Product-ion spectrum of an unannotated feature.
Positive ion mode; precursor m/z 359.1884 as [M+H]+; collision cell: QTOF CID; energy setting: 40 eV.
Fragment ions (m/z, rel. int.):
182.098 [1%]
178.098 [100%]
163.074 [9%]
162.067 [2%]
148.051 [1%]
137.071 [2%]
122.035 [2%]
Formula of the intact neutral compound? C19H23FN4O2
Proposed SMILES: CC(C)(C)c1ncc(NC(=O)N2CCOC(c3cccc(F)c3)C2)cn1
